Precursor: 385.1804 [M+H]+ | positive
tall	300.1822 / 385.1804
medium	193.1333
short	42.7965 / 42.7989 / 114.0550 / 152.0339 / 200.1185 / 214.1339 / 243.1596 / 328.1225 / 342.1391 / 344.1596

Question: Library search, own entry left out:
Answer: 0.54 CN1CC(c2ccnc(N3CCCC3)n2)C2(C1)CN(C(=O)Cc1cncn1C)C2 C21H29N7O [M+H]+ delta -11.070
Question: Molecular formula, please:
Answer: C19H24N6OS
Question: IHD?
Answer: 11
Question: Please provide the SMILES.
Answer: CN1CC(c2ccnc(N3CCCC3)n2)C2(C1)CN(C(=O)c1nccs1)C2
Question: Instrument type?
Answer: Orbitrap ID-X
Question: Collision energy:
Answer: 20% (normalized)
